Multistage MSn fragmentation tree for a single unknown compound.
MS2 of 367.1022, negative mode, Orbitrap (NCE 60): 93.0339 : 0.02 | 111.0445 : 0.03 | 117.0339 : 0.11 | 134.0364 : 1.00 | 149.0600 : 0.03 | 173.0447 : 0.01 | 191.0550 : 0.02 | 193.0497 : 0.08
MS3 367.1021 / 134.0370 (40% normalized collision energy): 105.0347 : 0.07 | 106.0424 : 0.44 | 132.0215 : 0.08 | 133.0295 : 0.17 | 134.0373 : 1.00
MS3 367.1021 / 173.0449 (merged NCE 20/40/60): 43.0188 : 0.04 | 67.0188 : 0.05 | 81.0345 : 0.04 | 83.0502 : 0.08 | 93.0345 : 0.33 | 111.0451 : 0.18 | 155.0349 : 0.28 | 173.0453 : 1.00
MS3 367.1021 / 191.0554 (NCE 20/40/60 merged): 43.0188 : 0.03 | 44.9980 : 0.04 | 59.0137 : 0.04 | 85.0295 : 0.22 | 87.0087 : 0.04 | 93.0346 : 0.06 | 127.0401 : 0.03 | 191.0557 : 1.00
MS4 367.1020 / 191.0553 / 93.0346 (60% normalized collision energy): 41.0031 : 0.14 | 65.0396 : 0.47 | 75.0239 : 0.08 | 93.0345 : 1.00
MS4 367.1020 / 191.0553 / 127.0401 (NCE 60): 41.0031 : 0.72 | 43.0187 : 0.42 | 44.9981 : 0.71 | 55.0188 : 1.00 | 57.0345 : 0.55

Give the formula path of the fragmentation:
C17H19O9-, minus C9H13O7 gives C8H6O2-
C17H19O9-, minus C10H10O4 gives C7H9O5-
C17H19O9-, minus C10H8O3 gives C7H11O6-, minus CH6O5 gives C6H5O-
C17H19O9-, minus C10H8O3 gives C7H11O6-, minus CH4O3 gives C6H7O3-
Q: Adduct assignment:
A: [M-H]-
Q: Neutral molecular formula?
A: C17H20O9
Q: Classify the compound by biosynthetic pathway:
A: Shikimates and Phenylpropanoids; Phenylpropanoids (C6-C3)
Q: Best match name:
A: 3-Feruloylquinic acid
Q: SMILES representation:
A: COc1cc(C=CC(=O)OC2CC(O)(C(=O)O)CC(O)C2O)ccc1O
